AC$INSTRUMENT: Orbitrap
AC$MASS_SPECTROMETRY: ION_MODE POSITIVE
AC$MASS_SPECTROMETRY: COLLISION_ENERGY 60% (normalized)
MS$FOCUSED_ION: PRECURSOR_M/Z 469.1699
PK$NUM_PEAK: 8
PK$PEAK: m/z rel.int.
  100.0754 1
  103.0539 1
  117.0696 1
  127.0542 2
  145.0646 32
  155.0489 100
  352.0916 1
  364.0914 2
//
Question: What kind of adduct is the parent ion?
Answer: [M+H]+
Question: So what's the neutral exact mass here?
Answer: 468.1620
Question: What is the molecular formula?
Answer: C27H24N4O2S
Question: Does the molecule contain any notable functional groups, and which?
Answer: amide; alcohol; tertiary amine; benzene ring; pyrrolidine; imidazole; thiazole
Question: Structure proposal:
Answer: O=C(Nc1ccccc1-c1cn2c(CN3CCC(O)C3)csc2n1)c1ccc2ccccc2c1
